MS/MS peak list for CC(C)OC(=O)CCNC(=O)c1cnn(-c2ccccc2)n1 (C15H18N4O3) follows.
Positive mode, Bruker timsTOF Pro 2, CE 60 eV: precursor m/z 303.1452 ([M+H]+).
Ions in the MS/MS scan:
strong, 30-100% | 117.045 172.051 [C9H6N3O+]
medium, 5-30% | 77.039 [C6H5+] 89.039 90.034 116.050
weak, 0-5% | 65.039 145.041
